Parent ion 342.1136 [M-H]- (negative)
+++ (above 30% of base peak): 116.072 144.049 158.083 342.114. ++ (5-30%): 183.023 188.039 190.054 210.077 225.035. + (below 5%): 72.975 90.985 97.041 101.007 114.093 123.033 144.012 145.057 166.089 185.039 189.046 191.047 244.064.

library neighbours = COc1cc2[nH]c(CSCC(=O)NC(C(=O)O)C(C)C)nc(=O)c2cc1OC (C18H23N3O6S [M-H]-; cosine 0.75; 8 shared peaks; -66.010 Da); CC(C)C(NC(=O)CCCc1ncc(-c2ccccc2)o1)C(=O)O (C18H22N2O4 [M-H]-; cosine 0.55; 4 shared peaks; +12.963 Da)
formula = C14H21N3O5S
precursor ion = C14H20N3O5S-
groups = carboxylic acid, amide, thioether
smiles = Cc1cc(NC(=O)C(C)SCC(=O)NC(C(=O)O)C(C)C)no1
instrument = Bruker timsTOF Pro 2
collision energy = 20 eV
ccs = 181.4
